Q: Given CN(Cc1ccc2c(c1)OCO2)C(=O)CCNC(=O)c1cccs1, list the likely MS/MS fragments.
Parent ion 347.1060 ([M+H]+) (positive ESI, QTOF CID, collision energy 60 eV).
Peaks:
strong (>30%): 135.044 77.039
medium (5-30%): 105.034 79.054 110.990
Ion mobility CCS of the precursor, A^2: 183.4
